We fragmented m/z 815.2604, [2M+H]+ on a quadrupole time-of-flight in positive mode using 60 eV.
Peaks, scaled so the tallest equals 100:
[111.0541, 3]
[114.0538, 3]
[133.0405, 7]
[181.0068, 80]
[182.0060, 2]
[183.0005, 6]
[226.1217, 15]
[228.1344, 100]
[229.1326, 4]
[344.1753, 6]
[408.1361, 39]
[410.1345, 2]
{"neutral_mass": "407.1263", "precursor_ion": "C34H43N10O10S2+", "fragments": "228.1344 C10H18N3O3+, 181.0068 C7H5N2O2S+, 133.0405 C7H5N2O+, 114.0538 C5H8NO2+", "formula": "C17H21N5O5S", "rdbe": "10", "groups": "amide; sulfonamide; pyridine; piperazine; morpholine", "smiles": "O=C(C(=O)N1CCN(S(=O)(=O)c2c[nH]c3ncccc23)CC1)N1CCOCC1"}
